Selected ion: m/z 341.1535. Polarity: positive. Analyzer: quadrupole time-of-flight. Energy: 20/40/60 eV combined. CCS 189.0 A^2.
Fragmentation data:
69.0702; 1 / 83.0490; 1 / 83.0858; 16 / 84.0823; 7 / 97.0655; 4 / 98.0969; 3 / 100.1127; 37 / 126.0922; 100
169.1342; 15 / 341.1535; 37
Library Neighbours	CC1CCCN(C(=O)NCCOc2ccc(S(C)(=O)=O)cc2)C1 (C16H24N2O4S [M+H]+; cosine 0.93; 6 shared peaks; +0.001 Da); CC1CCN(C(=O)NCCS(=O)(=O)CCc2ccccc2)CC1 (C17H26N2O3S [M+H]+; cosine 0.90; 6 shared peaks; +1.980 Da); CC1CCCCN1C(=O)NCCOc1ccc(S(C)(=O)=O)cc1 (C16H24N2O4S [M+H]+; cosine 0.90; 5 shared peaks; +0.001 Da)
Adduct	[M+H]+
Neutral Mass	340.1457
Formula	C16H24N2O4S
Precursor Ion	C16H25N2O4S+
Rdbe	6
Smiles	CC1CCN(C(=O)NCCOc2ccc(S(C)(=O)=O)cc2)CC1
